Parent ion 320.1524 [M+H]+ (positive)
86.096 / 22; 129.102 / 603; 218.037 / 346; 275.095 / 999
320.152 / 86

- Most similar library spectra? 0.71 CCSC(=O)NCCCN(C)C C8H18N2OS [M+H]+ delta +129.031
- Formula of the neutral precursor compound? C17H22ClN3O
- Substructure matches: amide; tertiary amine; benzene ring; aryl chloride
- Output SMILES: CN(C)CCCNC(=O)c1cc(-c2ccc(Cl)cc2)cn1C
- Instrument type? Orbitrap ID-X
- CE: 30% (normalized)
